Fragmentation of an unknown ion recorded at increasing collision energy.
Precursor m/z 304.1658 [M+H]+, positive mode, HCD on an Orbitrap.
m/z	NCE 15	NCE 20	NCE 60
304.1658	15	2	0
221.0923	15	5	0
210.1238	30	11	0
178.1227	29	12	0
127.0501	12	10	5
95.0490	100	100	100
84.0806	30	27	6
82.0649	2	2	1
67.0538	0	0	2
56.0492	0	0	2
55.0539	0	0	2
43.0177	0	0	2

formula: C16H21N3O3
smiles: COc1cnc(OC2CCN(Cc3ccc(C)o3)CC2)nc1
